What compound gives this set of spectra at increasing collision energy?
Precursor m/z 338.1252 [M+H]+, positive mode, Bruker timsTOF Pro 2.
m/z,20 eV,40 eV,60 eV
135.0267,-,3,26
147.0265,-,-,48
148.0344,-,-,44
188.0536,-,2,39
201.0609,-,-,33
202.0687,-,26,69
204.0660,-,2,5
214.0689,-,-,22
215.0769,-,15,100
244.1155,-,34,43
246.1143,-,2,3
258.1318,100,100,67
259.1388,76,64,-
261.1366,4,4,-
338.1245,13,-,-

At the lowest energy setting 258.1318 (C16H20NS+) is the base peak; at the highest, 215.0769 (C13H13NS+) is.
{"fragments": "259.1388 C16H21NS+, 258.1318 C16H20NS+, 244.1155 C15H18NS+, 215.0769 C13H13NS+, 214.0689 C13H12NS+, 202.0687 C12H12NS+, 201.0609 C12H11NS+", "formula": "C17H23NO2S2", "smiles": "CC(C)Cc1ccc(-c2csc(C(C)(C)S(C)(=O)=O)n2)cc1"}
